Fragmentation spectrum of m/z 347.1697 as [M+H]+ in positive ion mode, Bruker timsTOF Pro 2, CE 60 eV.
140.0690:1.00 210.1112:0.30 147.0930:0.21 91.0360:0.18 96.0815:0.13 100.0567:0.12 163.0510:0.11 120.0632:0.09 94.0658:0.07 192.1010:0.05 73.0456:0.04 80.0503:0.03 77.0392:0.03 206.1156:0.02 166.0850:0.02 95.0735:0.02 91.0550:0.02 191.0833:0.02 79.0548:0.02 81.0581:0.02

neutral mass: 346.1617
formula: C15H21F3N4O2
rdbe: 6
smiles: FC(F)(F)CCCN1CCC2(CC1)Cn1nc(C(N)=O)cc1CO2
